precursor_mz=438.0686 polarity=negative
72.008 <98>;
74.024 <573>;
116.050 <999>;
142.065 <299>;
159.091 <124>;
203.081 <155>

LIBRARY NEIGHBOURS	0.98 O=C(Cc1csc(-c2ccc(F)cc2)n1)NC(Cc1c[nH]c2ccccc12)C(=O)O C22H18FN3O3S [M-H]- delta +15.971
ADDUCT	[M-H]-
FORMULA	C22H18ClN3O3S
INSTRUMENT	Orbitrap ID-X
COLLISION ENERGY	NCE 60%
